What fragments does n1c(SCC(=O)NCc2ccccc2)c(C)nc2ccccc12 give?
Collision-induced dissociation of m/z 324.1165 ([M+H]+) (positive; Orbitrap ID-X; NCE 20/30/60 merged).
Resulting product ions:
217.0429 100
143.0600 36
189.0479 35
91.0539 12
324.1160 7
156.0679 7
184.0631 3
191.0636 3
